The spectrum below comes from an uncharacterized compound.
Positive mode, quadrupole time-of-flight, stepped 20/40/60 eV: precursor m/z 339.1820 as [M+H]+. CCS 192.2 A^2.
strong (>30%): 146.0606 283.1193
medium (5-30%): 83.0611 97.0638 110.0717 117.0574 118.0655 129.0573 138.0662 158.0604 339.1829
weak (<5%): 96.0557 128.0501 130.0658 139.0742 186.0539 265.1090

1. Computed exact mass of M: 338.1743
2. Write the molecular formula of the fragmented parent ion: C19H23N4O2+
3. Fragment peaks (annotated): 283.1193 C15H15N4O2+; 146.0606 C9H8NO+; 110.0717 C5H8N3+
4. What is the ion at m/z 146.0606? C9H8NO+
5. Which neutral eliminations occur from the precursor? C4H8 (butene) to 283.1193
6. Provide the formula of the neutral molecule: C19H22N4O2
7. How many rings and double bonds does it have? 11
8. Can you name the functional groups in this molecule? amide; benzene ring; pyridine; pyrazole
9. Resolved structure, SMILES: Cc1cc(NC(=O)COc2ccc3ncccc3c2)n(C(C)(C)C)n1
10. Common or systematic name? N-(1-tert-butyl-3-methyl-1H-pyrazol-5-yl)-2-(quinolin-6-yloxy)acetamide
